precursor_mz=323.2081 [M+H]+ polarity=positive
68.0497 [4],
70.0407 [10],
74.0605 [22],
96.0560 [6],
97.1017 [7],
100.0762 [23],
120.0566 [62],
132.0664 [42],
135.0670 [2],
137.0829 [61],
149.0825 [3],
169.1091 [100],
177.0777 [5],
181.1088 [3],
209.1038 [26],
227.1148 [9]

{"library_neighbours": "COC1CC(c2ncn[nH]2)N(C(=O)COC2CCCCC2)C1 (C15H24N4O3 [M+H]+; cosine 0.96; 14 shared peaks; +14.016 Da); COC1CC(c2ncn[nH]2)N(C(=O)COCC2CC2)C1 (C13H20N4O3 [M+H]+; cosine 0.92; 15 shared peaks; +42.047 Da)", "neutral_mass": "322.2005", "candidate_formulas": "C16H26N4O3 (+1.0 ppm), C9H26N10OS (-1.1 ppm), C9H23FN10O2 (+5.8 ppm), C12H22N10O (+9.4 ppm); 18 CHNOPSFCl formulas within 10 ppm", "formula": "C16H26N4O3", "name": "1-[(2S,4R)-4-methoxy-2-(1H-1,2,4-triazol-5-yl)pyrrolidin-1-yl]-2-[(4-methylcyclohexyl)oxy]ethan-1-one", "smiles": "COC1CC(c2ncn[nH]2)N(C(=O)COC2CCC(C)CC2)C1", "instrument": "Bruker timsTOF Pro 2", "collision_energy": "40 eV", "ccs": "180.8"}
